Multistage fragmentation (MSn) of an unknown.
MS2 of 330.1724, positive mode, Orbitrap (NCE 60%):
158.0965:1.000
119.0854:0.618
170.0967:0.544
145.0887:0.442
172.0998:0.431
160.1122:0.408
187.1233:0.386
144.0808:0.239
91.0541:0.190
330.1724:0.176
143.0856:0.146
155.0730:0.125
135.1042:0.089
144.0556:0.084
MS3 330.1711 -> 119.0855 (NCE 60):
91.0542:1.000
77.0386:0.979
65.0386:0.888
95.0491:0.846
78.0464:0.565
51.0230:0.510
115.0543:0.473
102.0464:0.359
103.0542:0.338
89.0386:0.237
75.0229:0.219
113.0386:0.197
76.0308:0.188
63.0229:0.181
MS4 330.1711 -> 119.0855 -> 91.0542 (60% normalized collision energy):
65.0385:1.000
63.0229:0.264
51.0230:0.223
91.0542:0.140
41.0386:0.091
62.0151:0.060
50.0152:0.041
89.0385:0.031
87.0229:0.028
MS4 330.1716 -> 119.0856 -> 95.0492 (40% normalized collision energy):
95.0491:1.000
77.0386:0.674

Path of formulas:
C20H20N5+ -(C11H9N5)-> C9H11+ -(C2H4)-> C7H7+
Which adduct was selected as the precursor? [M+H]+
What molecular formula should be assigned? C20H19N5
Structure, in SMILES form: Cc1cc(C)c(Nc2ccnc(Nc3ccc(C#N)cc3)n2)c(C)c1
Compound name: Dapivirine
